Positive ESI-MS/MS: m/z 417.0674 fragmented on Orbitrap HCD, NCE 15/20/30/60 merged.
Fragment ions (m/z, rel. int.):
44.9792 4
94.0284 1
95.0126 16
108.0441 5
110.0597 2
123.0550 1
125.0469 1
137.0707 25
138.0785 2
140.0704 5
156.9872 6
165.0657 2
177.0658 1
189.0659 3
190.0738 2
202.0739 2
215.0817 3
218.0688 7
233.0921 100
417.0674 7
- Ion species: [M+H]+
- Neutral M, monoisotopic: 416.0598
- Which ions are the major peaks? 233.0921 C12H13N2O3+, 218.0688 C11H10N2O3+, 156.9872 C7H6ClS+, 137.0707 C7H9N2O+, 95.0126 C5H3O2+, 44.9792 CHS+
- Assignment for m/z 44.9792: CHS+
- what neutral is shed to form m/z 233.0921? C8H5ClOS
- State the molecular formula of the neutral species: C20H17ClN2O4S
- What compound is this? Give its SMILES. COc1ccc(NC(=O)c2ccco2)cc1NC(=O)CSc1ccc(Cl)cc1
